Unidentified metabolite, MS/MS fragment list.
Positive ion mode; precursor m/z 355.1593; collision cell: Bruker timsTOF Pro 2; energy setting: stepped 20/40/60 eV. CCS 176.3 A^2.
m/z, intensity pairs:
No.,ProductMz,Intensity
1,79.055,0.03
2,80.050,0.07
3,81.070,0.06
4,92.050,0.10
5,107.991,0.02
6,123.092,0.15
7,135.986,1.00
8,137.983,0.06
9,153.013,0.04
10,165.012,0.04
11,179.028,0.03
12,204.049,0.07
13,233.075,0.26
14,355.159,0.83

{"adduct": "[M+H]+", "neutral_mass": "354.1514", "precursor_ion": "C19H23N4OS+", "fragments": "233.075 C12H13N2OS+, 135.986 C6H2NOS+, 123.092 C7H11N2+", "formula": "C19H22N4OS", "rdbe": "11", "groups": "amide, tertiary amine, nitrile, pyridine, thiophene", "smiles": "CN(Cc1ccccn1)C1CCCN(C(=O)c2sccc2C#N)CC1"}
